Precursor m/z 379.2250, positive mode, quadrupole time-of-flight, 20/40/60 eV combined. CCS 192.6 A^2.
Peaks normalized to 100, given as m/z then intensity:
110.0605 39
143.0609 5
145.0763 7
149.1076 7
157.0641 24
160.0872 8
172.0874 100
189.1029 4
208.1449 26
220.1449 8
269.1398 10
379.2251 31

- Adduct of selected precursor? [M+H]+
- Molecular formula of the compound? C21H26N6O
- Annotated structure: Cc1nn(C)c(C)c1C1C(CNc2ncnc3c(C)cccc23)CC(=O)N1C
